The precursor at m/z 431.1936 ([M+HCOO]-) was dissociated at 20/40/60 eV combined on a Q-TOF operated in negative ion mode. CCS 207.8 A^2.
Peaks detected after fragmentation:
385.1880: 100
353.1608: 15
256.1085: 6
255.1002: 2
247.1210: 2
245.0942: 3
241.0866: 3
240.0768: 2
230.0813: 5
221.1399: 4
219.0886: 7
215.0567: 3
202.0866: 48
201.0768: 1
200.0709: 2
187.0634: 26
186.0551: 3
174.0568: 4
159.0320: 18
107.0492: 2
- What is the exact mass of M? 386.1954
- Give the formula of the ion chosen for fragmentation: C21H27N4O6-
- What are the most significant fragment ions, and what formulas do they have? 385.1880 C20H25N4O4-, 353.1608 C19H21N4O3-, 219.0886 C10H11N4O2-, 202.0866 C12H12NO2-, 187.0634 C9H7N4O-
- Determine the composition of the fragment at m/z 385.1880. C20H25N4O4-
- What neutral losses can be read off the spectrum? CH2O2 (formic acid from the adduct) to 385.1880
- Proposed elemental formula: C20H26N4O4
- Equivalents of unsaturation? 10
- Substructure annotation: amide, methoxy, benzene ring, pyrrolidine, pyrazole
- Structure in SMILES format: COc1ccc(C(=O)N2CCCC2C(=O)NCc2cc(C)nn2C)c(OC)c1
